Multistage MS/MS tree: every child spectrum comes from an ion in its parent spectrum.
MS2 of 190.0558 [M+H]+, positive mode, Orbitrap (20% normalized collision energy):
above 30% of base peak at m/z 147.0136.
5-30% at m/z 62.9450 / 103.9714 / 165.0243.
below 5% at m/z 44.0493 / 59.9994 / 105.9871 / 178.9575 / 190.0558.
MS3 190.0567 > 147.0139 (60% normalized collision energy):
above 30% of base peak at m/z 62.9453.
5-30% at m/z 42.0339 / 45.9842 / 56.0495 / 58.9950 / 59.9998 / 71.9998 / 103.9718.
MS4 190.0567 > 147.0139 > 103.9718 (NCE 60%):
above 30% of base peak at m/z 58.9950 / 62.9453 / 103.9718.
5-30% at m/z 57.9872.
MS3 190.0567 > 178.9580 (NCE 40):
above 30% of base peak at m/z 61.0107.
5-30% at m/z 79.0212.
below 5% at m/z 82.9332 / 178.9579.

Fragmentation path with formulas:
C6H13N3PS+ -(C2H5N)-> C4H8N2PS+ -(C2H5N)-> C2H3NPS+
Write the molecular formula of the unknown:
C6H12N3PS
Compound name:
thiotepa
Give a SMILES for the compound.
S=P(N1CC1)(N1CC1)N1CC1
